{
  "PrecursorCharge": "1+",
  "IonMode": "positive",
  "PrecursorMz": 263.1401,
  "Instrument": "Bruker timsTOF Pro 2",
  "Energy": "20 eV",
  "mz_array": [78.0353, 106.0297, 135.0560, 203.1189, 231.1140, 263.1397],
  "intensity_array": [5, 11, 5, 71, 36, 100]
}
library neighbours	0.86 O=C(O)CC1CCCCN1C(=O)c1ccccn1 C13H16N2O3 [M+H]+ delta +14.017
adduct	[M+H]+
formula	C14H18N2O3
smiles	COC(=O)C1CCN(C(=O)c2ccccn2)CC1C
